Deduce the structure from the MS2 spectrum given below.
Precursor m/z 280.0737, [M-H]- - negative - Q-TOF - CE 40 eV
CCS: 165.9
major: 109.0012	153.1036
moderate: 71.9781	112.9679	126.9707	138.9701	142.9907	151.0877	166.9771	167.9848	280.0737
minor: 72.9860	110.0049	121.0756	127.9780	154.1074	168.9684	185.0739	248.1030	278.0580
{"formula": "C10H14F3N3OS", "smiles": "CC1(CO)CCCC1Nc1nnc(C(F)(F)F)s1"}
